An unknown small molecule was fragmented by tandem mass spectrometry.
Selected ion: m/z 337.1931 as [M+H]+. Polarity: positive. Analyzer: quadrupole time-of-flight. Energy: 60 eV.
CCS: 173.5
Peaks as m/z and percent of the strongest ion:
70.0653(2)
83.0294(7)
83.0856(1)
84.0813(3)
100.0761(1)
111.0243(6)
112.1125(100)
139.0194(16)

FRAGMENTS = 139.0194 C7H4FO2+, 112.1125 C7H14N+, 111.0243 C6H4FO+, 83.0294 C5H4F+
DIAGNOSTIC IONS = 84.0813 = tetrahydropyridinium (piperidine type)
FORMULA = C18H25FN2O3
GROUPS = amide, phenol, tertiary amine, benzene ring, piperidine, morpholine, aryl fluoride
SMILES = C(CN1CCOCC1)C1CCN(C(=O)c2cc(F)ccc2O)CC1
NAME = 4-fluoro-2-{4-[2-(morpholin-4-yl)ethyl]piperidine-1-carbonyl}phenol
